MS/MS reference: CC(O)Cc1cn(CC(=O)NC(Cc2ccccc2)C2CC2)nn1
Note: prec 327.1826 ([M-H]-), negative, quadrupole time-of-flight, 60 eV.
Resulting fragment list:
strong: 82.0418 [C3H4N3-] 91.0560 [C7H7-]
medium: 137.0697 [C7H9N2O-] 126.0661 [C5H8N3O-] 153.0660 [C7H9N2O2-] 82.0171 111.0547 [C5H7N2O-] 95.0257 [C4H3N2O-] 83.0255
weak: 155.0920 [C6H11N4O-] 109.0402 [C5H5N2O-]
